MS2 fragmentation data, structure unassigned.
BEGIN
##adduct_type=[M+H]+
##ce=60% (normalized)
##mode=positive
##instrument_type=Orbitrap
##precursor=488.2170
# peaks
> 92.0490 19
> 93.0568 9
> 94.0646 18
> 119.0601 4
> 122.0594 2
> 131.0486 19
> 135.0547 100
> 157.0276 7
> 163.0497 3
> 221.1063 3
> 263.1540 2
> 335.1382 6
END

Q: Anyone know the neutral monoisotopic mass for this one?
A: 487.2107
Q: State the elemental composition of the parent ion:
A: C28H30N3O5+
Q: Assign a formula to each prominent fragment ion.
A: 135.0547 C7H7N2O+; 94.0646 C6H8N+; 92.0490 C6H6N+
Q: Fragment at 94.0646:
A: C6H8N+
Q: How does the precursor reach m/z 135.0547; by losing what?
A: C21H23NO4
Q: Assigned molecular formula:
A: C28H29N3O5
Q: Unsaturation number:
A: 16
Q: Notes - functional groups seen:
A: ester; lactam; ketone; methoxy; benzene ring; pyridine
Q: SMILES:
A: COC(=O)c1[nH]c(C)c(C(O)=C2C(=O)C(=O)N(Cc3cccnc3)C2c2ccc(C(C)C)cc2)c1C
